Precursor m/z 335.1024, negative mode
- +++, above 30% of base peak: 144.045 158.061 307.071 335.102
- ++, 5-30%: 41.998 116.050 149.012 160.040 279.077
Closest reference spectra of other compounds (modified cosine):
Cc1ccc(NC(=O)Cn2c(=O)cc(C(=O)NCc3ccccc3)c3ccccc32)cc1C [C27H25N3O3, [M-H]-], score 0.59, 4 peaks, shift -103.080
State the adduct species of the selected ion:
[M-H]-
What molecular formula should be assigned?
C19H16N2O4
Which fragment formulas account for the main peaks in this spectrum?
307.071 C17H11N2O4-; 158.061 C10H8NO-; 144.045 C9H6NO-; 116.050 C8H6N-; 41.998 CNO-
Key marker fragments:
41.998 = cyanate
Which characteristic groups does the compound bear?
amide, benzene ring, pyridine
So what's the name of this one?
CeMMEC13
2D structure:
Cn1c(=O)cc(C(=O)Nc2ccc3c(c2)OCCO3)c2ccccc21
Instrument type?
Orbitrap ID-X, MSn scans merged into one pseudo-MS2
CE:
NCE 20/30/40/60 merged
